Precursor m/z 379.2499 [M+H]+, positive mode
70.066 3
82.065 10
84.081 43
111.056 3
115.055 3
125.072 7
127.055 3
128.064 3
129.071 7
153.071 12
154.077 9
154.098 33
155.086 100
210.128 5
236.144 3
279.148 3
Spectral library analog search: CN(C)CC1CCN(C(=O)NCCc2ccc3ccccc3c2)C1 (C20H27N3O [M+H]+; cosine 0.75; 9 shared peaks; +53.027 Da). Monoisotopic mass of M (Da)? 378.2420. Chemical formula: C23H30N4O. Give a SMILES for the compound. c1c(CCN2CCC3C(C2)NC(=O)N3C2CCNCC2)ccc2ccccc12. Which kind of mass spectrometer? Bruker timsTOF Pro 2. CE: 60 eV. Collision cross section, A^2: 179.8.
